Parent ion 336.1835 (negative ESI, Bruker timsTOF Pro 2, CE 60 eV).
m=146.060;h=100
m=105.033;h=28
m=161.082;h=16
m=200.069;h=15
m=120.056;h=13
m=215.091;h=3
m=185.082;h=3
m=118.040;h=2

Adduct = [M-H]-
Neutral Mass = 337.1903
Candidate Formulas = C19H23N5O (+1.5 ppm), C14H23F4N5 (+5.4 ppm), C14H29FN3O3P (-6.8 ppm), C13H28ClN5O3 (+8.0 ppm), C17H33Cl2NO (-9.3 ppm); 23 CHNOPSFCl formulas within 10 ppm
Formula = C19H23N5O
Fragments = 200.069 C10H8N4O-, 161.082 C8H9N4-
Smiles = Cc1nn(C)c2ncc(NC(=O)C(C)N(C)Cc3ccccc3)cc12
